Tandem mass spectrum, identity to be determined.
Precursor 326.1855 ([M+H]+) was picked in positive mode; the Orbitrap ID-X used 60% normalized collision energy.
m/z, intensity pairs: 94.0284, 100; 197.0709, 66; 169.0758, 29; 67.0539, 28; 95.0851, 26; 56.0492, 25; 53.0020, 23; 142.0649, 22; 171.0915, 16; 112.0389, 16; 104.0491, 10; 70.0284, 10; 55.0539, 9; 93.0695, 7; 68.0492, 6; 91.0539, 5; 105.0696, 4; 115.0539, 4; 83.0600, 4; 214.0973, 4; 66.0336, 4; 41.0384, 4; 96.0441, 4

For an [M+H]+ ion, the uncharged species has mass 326.1855 - 1.0073 = 325.1782 Da.
How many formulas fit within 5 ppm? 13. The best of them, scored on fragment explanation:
C14H24ClN7 +0.2 ppm, 48%
C9H21F2N9O2 -1.2 ppm, 71%
C12H20FN9O +2.3 ppm, 73%
C19H23N3O2 -2.5 ppm, 100%
C10H25FN7O2P -2.8 ppm, 66%
Top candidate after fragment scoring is C19H23N3O2 at -2.5 ppm with RDBE 10.
Product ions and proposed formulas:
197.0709 C12H9N2O+, loss of C7H15NO
171.0915 C11H11N2+, loss of C8H13NO2
169.0758 C11H9N2+, loss of C8H15NO2
95.0851 C7H11+, loss of C12H13N3O2
67.0539 C5H7+, loss of C14H17N3O2
56.0492 C3H6N+, loss of C16H18N2O2
53.0020 C3HO+, loss of C16H23N3O
Rough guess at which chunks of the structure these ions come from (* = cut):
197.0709 *C(=O)c1cnc(-c2ccccc2)nc1C
171.0915 *c1cnc(-c2ccccc2)nc1C
169.0758 *c1cnc(-c2ccccc2)nc1C
95.0851 *CC1CCC(*)CC1
The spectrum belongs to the C19H23N3O2 compound Cc1nc(-c2ccccc2)ncc1C(=O)NC1CCC(CO)CC1.
